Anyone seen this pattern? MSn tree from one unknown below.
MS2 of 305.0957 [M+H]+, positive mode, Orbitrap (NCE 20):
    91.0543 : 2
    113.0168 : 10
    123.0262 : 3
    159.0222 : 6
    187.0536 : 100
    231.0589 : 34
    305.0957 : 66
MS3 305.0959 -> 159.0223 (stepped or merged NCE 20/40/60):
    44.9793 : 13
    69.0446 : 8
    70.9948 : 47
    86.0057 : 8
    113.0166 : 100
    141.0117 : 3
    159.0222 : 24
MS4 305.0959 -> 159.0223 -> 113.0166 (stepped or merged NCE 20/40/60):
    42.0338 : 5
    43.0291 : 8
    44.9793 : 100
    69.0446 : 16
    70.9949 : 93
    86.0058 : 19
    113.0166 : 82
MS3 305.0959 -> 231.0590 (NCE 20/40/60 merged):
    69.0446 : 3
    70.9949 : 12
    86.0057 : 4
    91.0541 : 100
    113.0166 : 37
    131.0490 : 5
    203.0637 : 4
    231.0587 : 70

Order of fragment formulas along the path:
C15H17N2O3S+ -(C10H10O)-> C5H7N2O2S+ -(CH2O2)-> C4H5N2S+
C15H17N2O3S+ -(C3H6O2)-> C12H11N2OS+
Formula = C15H16N2O3S
Smiles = CCOC(=O)Cc1csc(NC(=O)Cc2ccccc2)n1
Name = ethyl 2-[2-(2-phenylacetamido)-1,3-thiazol-4-yl]acetate
